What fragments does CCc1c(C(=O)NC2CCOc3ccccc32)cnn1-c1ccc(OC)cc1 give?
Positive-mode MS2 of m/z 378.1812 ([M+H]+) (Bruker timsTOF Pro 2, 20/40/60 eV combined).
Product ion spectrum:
- INTENSE: 378.1834 [C22H24N3O3+]
- MODERATE: 246.1246 [C13H16N3O2+] 162.0921 [C10H12NO+] 203.1189 [C12H15N2O+] 229.0980 [C13H13N2O2+] 133.0645 [C9H9O+] 105.0709 [C8H9+] 186.0808 [C11H10N2O+] 188.0955 [C11H12N2O+]
- FAINT: 214.0747 [C12H10N2O2+] 147.0680 [C9H9NO+] 77.0401 [C6H5+] 160.1003 [C10H12N2+] 148.0724 201.1029 [C12H13N2O+]
CCS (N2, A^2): 200.9
